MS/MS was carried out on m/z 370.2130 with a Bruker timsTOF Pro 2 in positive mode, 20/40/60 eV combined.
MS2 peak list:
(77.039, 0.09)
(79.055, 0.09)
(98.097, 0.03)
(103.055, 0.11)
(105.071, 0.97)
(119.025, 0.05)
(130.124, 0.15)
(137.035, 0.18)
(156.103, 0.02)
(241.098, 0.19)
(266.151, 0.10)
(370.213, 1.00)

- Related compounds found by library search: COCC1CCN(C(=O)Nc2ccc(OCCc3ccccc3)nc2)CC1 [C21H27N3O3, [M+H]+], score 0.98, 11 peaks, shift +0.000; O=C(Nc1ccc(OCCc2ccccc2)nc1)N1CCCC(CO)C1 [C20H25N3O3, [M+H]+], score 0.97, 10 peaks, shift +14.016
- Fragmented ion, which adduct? [M+H]+
- What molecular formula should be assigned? C21H27N3O3
- What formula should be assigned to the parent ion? C21H28N3O3+
- Any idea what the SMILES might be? COCC1CCCN(C(=O)Nc2ccc(OCCc3ccccc3)nc2)C1
